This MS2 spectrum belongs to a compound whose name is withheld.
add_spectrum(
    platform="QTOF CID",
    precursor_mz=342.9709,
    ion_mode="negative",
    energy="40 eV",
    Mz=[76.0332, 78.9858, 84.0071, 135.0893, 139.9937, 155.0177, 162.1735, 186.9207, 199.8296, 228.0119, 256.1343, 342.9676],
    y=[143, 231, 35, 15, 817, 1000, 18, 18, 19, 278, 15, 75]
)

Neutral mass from [M-H]-: 342.9709 + 1.0073 = 343.9782 Da.
Elemental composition C13H10Cl2N2O3S (-2.2 ppm, RDBE 9), picked from 125 formulas within 10 ppm.
Can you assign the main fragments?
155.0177 C7H7O2S-, loss of C6H2Cl2N2O
78.9858 CH3O2S-, loss of C12H6Cl2N2O
76.0332 C6H4-, loss of C7H5Cl2N2O3S
Final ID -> CS(=O)(=O)c1ccc(C(=O)Nc2ncc(Cl)cc2Cl)cc1 | C13H10Cl2N2O3S
